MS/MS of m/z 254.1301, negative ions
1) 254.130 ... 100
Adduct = [M-H]-
Formula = C15H17N3O
Instrument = Orbitrap ID-X
Collision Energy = 20% (normalized)
